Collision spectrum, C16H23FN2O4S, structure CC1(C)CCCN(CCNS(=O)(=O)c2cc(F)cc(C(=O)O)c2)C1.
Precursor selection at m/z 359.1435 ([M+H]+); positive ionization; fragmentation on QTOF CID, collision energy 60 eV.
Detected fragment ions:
- +++, over 30%: 139.020 [C7H4FO2+],126.128 [C8H16N+],83.030
- ++, 5 to 30%: 140.144 [C9H18N+],167.026,111.025 [C6H4FO+],202.981 [C7H4FO4S+]
- +, up to 5%: 97.102 [C7H13+],114.128 [C7H16N+],83.086 [C6H11+],84.082 [C5H10N+],158.991 [C6H4FO2S+],98.096 [C6H12N+]
Ion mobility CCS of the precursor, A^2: 180.8
